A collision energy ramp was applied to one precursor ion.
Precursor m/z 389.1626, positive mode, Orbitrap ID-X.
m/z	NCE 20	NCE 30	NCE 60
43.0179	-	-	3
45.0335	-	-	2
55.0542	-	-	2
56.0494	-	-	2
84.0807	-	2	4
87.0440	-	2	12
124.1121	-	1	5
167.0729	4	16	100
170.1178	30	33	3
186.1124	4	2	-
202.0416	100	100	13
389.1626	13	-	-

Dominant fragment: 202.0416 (C12H9ClN+) at low energy, 167.0729 (C12H9N+) at high energy.
adduct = [M+H]+
fragments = 202.0416 C12H9ClN+; 170.1178 C9H16NO2+; 167.0729 C12H9N+; 87.0440 C4H7O2+
formula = C21H25ClN2O3
smiles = O=C(O)CCCN1CCC(OC(c2ccc(Cl)cc2)c2ccccn2)CC1
name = Bepotastine
